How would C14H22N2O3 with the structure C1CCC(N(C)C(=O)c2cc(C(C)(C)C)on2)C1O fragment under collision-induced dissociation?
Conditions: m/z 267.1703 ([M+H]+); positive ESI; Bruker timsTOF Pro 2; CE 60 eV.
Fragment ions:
#peak_mz,intensity
77.0386,172
79.0542,241
91.0547,696
96.0083,202
96.0811,557
124.0766,206
135.0923,153
152.0714,999
Ion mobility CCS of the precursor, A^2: 166.7
